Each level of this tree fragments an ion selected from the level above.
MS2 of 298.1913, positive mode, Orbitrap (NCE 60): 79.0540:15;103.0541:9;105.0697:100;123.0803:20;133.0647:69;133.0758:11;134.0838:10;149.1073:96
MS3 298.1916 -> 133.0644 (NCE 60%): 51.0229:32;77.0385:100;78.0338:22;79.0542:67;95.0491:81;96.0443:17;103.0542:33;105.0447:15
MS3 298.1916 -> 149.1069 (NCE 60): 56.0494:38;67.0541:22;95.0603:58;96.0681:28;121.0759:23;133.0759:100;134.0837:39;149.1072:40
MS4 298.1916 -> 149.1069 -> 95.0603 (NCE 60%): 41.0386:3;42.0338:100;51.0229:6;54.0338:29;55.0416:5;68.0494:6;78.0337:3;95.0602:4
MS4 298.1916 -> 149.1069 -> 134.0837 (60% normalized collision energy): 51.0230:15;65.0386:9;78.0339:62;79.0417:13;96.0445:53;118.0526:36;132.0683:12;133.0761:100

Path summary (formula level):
C18H24N3O+ -(C9H15N3)-> C9H9O+
C18H24N3O+ -(C9H11NO)-> C9H13N2+ -(C4H6)-> C5H7N2+
C18H24N3O+ -(C9H11NO)-> C9H13N2+ -(CH3)-> C8H10N2+
Q: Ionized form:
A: [M+H]+
Q: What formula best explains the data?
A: C18H23N3O
Q: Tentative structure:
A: Cc1ccc(C)c(C(=O)NCC2CCCn3cc(C)nc32)c1
